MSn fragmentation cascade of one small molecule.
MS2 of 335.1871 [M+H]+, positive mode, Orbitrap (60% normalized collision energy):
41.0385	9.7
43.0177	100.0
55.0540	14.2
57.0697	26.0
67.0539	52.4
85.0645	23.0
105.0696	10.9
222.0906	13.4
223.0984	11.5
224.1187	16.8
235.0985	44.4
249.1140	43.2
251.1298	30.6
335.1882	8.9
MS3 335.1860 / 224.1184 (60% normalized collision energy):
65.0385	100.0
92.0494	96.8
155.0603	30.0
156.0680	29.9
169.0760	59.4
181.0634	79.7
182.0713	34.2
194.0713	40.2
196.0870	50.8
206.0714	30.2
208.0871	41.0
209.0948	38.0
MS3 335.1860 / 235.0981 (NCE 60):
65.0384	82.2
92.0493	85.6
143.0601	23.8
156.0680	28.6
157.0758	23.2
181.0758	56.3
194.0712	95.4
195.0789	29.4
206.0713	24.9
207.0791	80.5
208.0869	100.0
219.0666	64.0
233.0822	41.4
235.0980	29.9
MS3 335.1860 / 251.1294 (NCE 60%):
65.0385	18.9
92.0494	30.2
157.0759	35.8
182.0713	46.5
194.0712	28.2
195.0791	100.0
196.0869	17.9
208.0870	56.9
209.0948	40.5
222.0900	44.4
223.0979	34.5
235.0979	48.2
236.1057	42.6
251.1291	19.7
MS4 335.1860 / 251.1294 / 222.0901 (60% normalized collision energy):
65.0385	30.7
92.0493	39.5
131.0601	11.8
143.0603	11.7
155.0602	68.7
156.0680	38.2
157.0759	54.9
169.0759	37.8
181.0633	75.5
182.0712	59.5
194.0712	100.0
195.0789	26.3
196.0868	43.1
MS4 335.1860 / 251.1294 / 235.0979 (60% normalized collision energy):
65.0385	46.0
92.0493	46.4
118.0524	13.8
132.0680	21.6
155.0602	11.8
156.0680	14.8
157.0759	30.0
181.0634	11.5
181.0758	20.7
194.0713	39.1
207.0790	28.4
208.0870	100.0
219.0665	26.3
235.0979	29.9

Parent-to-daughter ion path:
C20H23N4O+, minus C6H9NO gives C14H14N3+
C20H23N4O+, minus C6H12O gives C14H11N4+
C20H23N4O+, minus C5H8O gives C15H15N4+, minus C2H5 gives C13H10N4+
C20H23N4O+, minus C5H8O gives C15H15N4+, minus CH4 gives C14H11N4+
- Molecular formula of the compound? C20H22N4O
- Predicted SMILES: c12nc3ccccc3n1c(NCC1CCCO1)c(CC)c(C)c2C#N
